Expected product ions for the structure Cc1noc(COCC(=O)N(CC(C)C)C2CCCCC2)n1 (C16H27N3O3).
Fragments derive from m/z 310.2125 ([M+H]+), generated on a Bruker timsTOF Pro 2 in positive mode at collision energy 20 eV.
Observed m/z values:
large: 228.1350 [C10H18N3O3+]
medium: 155.0456 [C6H7N2O3+] 310.2138 [C16H28N3O3+] 127.0507 [C5H7N2O2+] 154.0620 [C6H8N3O2+]
